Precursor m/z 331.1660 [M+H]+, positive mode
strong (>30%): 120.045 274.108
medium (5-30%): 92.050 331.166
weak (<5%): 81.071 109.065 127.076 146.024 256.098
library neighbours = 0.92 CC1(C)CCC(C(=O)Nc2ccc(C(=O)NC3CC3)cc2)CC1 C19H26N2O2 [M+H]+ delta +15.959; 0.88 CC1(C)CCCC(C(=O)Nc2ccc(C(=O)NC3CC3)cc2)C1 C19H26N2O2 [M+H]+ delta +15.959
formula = C18H22N2O4
precursor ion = C18H23N2O4+
fragments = 274.108 C15H16NO4+; 256.098 C15H14NO3+; 146.024 C8H4NO2+; 127.076 C7H11O2+; 120.045 C7H6NO+; 109.065 C7H9O+; 92.050 C6H6N+; 81.071 C6H9+
rdbe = 9
smiles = O=C(CC1(C(=O)O)CCCC1)Nc1ccc(C(=O)NC2CC2)cc1
instrument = Bruker timsTOF Pro 2
collision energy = 20/40/60 eV combined
ccs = 187.1
